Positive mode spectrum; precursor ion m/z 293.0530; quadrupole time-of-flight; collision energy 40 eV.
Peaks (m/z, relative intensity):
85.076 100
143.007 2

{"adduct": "[M+H]+", "neutral_mass": "292.0449", "formula": "C11H14ClFN2O2S", "fragments": "85.076 C4H9N2+", "smiles": "Cc1cc(S(=O)(=O)N2CCNCC2)c(Cl)cc1F"}
